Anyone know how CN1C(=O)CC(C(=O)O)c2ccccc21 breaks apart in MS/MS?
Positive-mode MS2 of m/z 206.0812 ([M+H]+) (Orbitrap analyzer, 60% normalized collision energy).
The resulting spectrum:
strong (>30%): 160.076 [C10H10NO+] 132.081 [C9H10N+] 117.057 [C8H7N+] 91.054 [C7H7+]
medium (5-30%): 146.060 [C9H8NO+] 145.052 [C9H7NO+] 142.065 [C10H8N+] 131.073 [C9H9N+] 130.065 [C9H8N+] 118.065 [C8H8N+] 115.054 [C9H7+] 105.070 [C8H9+]
weak (<5%): 132.044 [C8H6NO+] 128.049 [C9H6N+] 103.054 [C8H7+] 79.054 [C6H7+]
